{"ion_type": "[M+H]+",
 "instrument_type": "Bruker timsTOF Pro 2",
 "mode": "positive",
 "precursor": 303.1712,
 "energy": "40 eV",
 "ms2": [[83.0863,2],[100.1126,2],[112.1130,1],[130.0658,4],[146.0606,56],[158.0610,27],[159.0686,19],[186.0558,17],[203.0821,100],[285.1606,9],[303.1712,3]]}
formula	C17H22N2O3
smiles	CC(C)(O)C(C)(C)NC(=O)Cn1ccc(=O)c2ccccc21
name	N-(3-hydroxy-2,3-dimethylbutan-2-yl)-2-(4-oxo-1,4-dihydroquinolin-1-yl)acetamide
